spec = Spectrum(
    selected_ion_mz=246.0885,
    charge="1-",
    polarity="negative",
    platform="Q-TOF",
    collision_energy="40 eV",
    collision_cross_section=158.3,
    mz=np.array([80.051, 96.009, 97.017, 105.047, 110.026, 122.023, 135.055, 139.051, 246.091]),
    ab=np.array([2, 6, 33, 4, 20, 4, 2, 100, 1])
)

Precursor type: [M-H]-
Formula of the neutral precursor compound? C12H13N3O3
Structure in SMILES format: Cc1[nH]ccc1C(=O)N1CC2C(=O)NC(=O)C2C1
